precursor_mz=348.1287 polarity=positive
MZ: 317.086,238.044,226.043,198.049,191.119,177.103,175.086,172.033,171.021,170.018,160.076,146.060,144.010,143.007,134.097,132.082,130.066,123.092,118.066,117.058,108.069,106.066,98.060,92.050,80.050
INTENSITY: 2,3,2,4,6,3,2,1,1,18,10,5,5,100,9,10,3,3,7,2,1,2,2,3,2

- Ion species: [M+H]+
- Formula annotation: C18H19ClFN3O
- Assign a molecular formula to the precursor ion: C18H20ClFN3O+
- Which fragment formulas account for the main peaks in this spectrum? 238.044 C12H10ClFNO+; 198.049 C10H10ClFN+; 170.018 C8H6ClFN+; 160.076 C10H10NO+; 146.060 C9H8NO+; 143.007 C7H5ClF+; 118.066 C8H8N+
- IHD? 10
- SMILES: CN1C(=O)CC(CNCc2ccc(Cl)c(F)c2)C1c1cccnc1
- Proper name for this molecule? (4S,5R)-4-({[(4-chloro-3-fluorophenyl)methyl]amino}methyl)-1-methyl-5-(pyridin-3-yl)pyrrolidin-2-one
- Instrument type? Bruker timsTOF Pro 2
- Which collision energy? 40 eV
